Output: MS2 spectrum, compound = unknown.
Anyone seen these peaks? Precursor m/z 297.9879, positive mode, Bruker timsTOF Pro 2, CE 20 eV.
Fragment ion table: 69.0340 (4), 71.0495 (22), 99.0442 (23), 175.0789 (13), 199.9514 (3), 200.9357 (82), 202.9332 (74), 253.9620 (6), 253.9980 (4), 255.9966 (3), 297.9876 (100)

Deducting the [M+H-H2O]+ adduct from the precursor gives 297.9879 + 17.0033 = 314.9912 Da.
Allowing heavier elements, C12H11BrFNO3 fits at +1.8 ppm (RDBE 7).
Peak-by-peak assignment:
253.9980 C11H10BrFN+, loss of carbon dioxide (CO2)
253.9620 C10H6BrFNO+, loss of C2H4O
200.9357 C7H3BrFO+, loss of C5H7NO
199.9514 C7H4BrFN+, loss of C5H6O2
175.0789 C11H10FN+, loss of CBrO2
99.0442 C5H7O2+, loss of C7H3BrFN
71.0495 C4H7O+, loss of C8H3BrFNO
69.0340 C4H5O+, loss of C8H5BrFNO
The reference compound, O=C(NC1CC(C(=O)O)C1)c1cc(F)cc(Br)c1, has the formula C12H11BrFNO3.
